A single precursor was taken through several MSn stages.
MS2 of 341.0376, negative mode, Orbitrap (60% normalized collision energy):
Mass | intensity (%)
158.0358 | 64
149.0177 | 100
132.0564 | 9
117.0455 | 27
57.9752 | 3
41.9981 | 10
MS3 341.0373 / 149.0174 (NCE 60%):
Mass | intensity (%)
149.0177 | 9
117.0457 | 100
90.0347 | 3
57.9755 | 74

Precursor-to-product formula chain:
C12H13N4O4S2-, minus C5H8N2O4S gives C7H5N2S-
Give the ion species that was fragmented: [M-H]-
MolecularFormula: C12H14N4O4S2
What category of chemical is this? Benzenoids > Benzene and substituted derivatives
Proposed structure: COC(=O)N=C(S)Nc1ccccc1NC(S)=NC(=O)OC
